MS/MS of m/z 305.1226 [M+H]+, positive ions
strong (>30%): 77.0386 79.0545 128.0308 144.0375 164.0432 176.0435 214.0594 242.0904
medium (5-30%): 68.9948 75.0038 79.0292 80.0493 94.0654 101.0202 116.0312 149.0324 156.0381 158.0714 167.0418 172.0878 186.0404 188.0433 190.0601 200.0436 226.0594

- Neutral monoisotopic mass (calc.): 304.1147
- Neutral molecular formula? C12H15F3N4O2
- Can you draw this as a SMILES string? C1CCC(O)(CC(N)=O)CN1c1ccc(C(F)(F)F)nn1
- MS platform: Bruker timsTOF Pro 2
- Energy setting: 60 eV
- CCS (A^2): 162.0
